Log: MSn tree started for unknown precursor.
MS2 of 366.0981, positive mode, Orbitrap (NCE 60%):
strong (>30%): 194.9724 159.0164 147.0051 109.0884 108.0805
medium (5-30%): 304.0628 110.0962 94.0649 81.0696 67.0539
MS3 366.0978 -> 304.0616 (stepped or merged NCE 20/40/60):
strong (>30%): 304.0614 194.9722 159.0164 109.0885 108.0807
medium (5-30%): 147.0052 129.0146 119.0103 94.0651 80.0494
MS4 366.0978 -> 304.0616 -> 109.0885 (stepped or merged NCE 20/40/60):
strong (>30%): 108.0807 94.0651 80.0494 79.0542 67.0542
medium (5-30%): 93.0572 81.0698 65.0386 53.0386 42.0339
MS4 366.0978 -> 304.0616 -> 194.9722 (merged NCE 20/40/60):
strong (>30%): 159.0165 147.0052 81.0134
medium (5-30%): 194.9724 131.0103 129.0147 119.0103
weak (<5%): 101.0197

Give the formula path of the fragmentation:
C15H19F3NO4S+ -(C2H6O2)-> C13H13F3NO2S+ -(C6H2F3O2S)-> C7H11N+
C15H19F3NO4S+ -(C2H6O2)-> C13H13F3NO2S+ -(C7H11N)-> C6H2F3O2S+
- Which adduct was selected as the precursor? [M+H]+
- Formula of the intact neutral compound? C15H18F3NO4S
- Connectivity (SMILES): CC(CC(=O)O)C1CCCN(S(=O)(=O)c2ccc(F)c(F)c2F)C1
